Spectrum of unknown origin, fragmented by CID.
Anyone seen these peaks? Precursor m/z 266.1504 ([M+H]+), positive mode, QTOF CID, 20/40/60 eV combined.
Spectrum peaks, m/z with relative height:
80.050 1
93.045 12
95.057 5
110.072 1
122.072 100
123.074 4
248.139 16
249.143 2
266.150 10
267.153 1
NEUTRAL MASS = 265.1426
FORMULA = C13H19N3O3
GROUPS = carboxylic acid, aniline nitrogen, pyrimidine
SMILES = Cc1cnc(NCC(C(=O)O)C2CCOCC2)nc1
